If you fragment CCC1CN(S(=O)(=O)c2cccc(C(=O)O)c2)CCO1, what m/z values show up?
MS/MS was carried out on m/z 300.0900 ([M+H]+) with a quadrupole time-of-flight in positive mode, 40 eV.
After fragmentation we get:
65.0381 0.13 "C5H5+"; 84.0808 0.42 "C5H10N+"; 86.0602 0.04 "C4H8NO+"; 93.0331 0.10 "C6H5O+"; 100.0757 0.23 "C5H10NO+"; 103.0181 0.04 "C7H3O+"; 105.0327 0.03 "C7H5O+"; 115.0994 0.04 "C6H13NO+"; 121.0288 1.00 "C7H5O2+"; 184.9905 0.10 "C7H5O4S+"; 228.0319 0.09 "C9H10NO4S+"
CCS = 164.7
